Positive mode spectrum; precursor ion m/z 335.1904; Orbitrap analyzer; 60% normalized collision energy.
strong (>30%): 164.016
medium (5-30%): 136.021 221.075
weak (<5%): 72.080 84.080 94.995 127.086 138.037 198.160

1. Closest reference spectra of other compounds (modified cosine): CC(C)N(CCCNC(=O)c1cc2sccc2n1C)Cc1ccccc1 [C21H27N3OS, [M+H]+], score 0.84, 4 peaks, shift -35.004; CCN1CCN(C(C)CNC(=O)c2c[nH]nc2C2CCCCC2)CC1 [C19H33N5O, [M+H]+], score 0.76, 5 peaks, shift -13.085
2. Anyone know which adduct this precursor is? [M+H]+
3. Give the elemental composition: C17H26N4OS
4. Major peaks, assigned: 221.075 C11H13N2OS+; 198.160 C10H20N3O+; 164.016 C8H6NOS+; 136.021 C7H6NS+
5. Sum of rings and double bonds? 7
6. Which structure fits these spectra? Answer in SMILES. CCN1CCN(CCCNC(=O)c2cc3sccc3n2C)CC1
